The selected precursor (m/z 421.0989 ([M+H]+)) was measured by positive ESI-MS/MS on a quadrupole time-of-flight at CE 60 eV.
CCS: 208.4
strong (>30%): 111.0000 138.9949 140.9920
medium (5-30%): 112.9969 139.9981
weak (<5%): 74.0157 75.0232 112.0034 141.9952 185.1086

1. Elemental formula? C20H21ClN2O4S
2. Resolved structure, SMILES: CS(=O)(=O)c1ccc(NC(=O)C2CCCN(C(=O)c3ccc(Cl)cc3)C2)cc1
